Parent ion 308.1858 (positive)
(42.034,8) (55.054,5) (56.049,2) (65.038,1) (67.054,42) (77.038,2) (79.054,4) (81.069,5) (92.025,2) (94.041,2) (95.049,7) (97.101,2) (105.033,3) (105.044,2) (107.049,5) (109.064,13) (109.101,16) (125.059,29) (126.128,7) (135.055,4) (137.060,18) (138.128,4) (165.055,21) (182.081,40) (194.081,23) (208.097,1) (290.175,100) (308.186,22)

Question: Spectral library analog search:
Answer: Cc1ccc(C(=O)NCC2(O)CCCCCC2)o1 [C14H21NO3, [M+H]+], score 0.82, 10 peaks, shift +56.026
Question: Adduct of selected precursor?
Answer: [M+H]+
Question: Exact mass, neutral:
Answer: 307.1784
Question: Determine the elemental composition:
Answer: C17H25NO4
Question: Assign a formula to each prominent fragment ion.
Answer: 290.175 C17H24NO3+; 194.081 C10H12NO3+; 182.081 C9H12NO3+; 165.055 C9H9O3+; 137.060 C8H9O2+; 125.059 C7H9O2+; 109.101 C8H13+; 67.054 C5H7+
Question: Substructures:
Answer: amide; alcohol; methoxy; benzene ring
Question: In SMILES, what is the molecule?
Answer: COc1cccc(OCC(=O)NCC(O)C2CCCCC2)c1
Question: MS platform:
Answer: Orbitrap ID-X
Question: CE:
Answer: merged NCE 15/20/60
